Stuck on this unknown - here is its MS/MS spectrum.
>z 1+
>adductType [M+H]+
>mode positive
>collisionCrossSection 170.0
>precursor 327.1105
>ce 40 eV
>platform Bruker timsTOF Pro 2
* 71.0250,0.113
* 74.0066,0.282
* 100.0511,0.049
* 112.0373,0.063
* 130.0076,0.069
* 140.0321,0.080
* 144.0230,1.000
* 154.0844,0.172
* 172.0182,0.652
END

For [M+H]+ the neutral molecule weighs 327.1105 - 1.0073 = 326.1032.
Entry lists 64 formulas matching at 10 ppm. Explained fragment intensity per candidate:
C10H20Cl2N6O2 +2.3 ppm, 86%
C14H11FN8O -2.3 ppm, 89%
C11H17F3N4O2S +2.4 ppm, 100%
C8H19ClN8O2S -2.4 ppm, 97%
C11H12F2N8O2 -5.8 ppm, 89%
Assigned: C11H17F3N4O2S; ppm error +2.4; rings + double bonds 4.
Assigned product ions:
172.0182 C5H6N3O2S+, loss of C6H12F3N
154.0844 C6H11F3N+, loss of C5H7N3O2S
144.0230 C4H6N3OS+, loss of C7H12F3NO
140.0321 C4H5F3NO+, loss of C7H13N3OS
112.0373 C3H5F3N+, loss of C8H13N3O2S
100.0511 C3H6N3O+, loss of C8H12F3NOS
Bond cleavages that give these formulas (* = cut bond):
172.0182 *C(=O)CSc1n[nH]c(=O)n1C
154.0844 *N(CC(C)C)CC(F)(F)F
144.0230 *CSc1n[nH]c(=O)n1C
112.0373 *CN(*)CC(F)(F)F
The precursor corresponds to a C11H17F3N4O2S species with structure CC(C)CN(CC(F)(F)F)C(=O)CSc1n[nH]c(=O)n1C.
